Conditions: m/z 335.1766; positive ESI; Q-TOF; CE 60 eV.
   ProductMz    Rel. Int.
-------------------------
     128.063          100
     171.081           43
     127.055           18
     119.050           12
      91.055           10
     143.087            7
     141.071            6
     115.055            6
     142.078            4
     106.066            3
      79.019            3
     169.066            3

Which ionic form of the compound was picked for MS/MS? [M+H]+
What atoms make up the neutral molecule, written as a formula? C21H22N2O2
Annotated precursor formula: C21H23N2O2+
Ring/double-bond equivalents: 12
Annotated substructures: amide; aniline nitrogen; benzene ring; furan
Compound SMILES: Cc1ccc(-c2ccc(CNc3cccc(C(=O)N(C)C)c3)o2)cc1
